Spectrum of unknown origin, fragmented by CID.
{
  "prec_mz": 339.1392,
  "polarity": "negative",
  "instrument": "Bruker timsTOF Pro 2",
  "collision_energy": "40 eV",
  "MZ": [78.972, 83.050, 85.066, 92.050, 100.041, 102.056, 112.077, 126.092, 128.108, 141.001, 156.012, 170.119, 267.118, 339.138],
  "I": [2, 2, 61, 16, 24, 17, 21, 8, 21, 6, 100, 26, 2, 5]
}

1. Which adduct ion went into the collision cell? [M-H]-
2. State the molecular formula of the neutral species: C16H24N2O4S
3. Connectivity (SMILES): CCC1(C)COCCN1C(=O)CCNS(=O)(=O)c1ccccc1
